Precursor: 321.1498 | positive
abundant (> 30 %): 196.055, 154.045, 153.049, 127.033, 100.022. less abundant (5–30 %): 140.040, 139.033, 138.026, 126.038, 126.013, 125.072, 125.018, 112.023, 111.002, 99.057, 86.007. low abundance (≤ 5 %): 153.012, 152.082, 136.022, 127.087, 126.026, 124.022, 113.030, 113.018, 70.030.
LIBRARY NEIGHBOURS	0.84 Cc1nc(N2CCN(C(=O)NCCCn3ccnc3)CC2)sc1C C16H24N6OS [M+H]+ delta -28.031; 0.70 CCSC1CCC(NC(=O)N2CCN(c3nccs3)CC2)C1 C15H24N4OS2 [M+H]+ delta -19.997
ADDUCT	[M+H]+
FORMULA	C14H20N6OS
FRAGMENTS	196.055 C8H10N3OS+; 154.045 C6H8N3S+; 153.049 C7H9N2S+; 138.026 C6H6N2S+; 127.033 C5H7N2S+; 125.018 C5H5N2S+; 111.002 C4H3N2S+; 99.057 C4H7N2O+
SMILES	O=C(NCCCn1ccnc1)N1CCN(c2nccs2)CC1
NAME	N-[3-(1H-imidazol-1-yl)propyl]-4-(1,3-thiazol-2-yl)piperazine-1-carboxamide
INSTRUMENT	Bruker timsTOF Pro 2
COLLISION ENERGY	60 eV
CCS	165.1
